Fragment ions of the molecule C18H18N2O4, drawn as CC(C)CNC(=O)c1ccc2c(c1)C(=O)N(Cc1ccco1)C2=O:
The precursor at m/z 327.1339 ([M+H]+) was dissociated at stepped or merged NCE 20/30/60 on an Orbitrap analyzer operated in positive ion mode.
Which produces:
Mass               RelativeIntensity  Annotation
327.1345           999                C18H19N2O4+
271.0714           626                C14H11N2O4+
81.0332            340                C5H5O+
203.0450           218                C10H7N2O3+
57.0696            127                C4H9+
254.0450           115                C14H8NO4+
